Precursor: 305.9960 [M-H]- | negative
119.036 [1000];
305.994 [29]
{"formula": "C12H7Cl2N5O", "precursor_ion": "C12H6Cl2N5O-", "fragments": "119.036 C5H3N4-", "smiles": "O=C(Nc1ccc(Cl)c(Cl)c1)c1ccc2nncn2n1", "name": "N-(3,4-dichlorophenyl)-[1,2,4]triazolo[4,3-b]pyridazine-6-carboxamide", "instrument": "Orbitrap ID-X", "collision_energy": "NCE 30"}
